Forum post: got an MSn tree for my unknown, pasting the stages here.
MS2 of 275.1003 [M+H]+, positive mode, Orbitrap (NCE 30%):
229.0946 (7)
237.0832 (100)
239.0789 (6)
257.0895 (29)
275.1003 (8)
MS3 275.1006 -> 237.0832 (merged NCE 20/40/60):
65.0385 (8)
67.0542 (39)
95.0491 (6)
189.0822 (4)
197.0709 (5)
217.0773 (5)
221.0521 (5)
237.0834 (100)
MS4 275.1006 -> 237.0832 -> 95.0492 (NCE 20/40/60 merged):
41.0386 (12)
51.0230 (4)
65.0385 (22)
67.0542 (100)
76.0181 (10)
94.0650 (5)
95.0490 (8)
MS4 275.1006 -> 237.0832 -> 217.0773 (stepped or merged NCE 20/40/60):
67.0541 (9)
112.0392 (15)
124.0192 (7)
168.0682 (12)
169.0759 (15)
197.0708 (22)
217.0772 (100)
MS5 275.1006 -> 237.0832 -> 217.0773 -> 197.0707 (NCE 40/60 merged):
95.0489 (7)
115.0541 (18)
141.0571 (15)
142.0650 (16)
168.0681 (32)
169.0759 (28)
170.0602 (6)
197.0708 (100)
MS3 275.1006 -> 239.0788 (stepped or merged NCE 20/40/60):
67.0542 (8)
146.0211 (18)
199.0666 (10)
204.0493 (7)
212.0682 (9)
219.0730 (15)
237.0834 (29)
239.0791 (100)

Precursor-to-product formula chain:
C12H14F3N2O2+ -(FH3O)-> C12H11F2N2O+ -(C6H4F2N2)-> C6H7O+
C12H14F3N2O2+ -(FH3O)-> C12H11F2N2O+ -(FH)-> C12H10FN2O+ -(FH)-> C12H9N2O+
C12H14F3N2O2+ -(H4O2)-> C12H10F3N2+
Question: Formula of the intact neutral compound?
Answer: C12H13F3N2O2
Question: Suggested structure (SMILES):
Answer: CC1CN(c2ncccc2C(F)(F)F)CC1C(=O)O
